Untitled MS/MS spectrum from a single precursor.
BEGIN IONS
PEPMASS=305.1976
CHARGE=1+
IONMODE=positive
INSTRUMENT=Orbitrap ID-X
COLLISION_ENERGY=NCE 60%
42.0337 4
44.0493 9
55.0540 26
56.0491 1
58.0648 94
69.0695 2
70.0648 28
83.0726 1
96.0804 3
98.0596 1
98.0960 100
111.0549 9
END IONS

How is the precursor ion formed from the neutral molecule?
[M+H]+
Exact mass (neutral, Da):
304.1899
What's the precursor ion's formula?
C16H25N4O2+
Annotated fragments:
111.0549 C5H7N2O+; 98.0960 C6H12N+; 96.0804 C6H10N+; 70.0648 C4H8N+; 58.0648 C3H8N+; 55.0540 C4H7+; 44.0493 C2H6N+; 42.0337 C2H4N+
Give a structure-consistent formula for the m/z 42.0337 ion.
C2H4N+
Which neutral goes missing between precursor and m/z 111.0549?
C11H18N2O
Marker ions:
70.0648 = pyrrolinium (proline/pyrrolidine immonium)
What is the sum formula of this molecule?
C16H24N4O2
How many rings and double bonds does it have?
7
Groups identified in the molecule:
lactam, tertiary amine, piperidine, pyrimidine
Compound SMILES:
Cc1cnc(OC2CCN(CC3CC(=O)N(C)C3)CC2)nc1
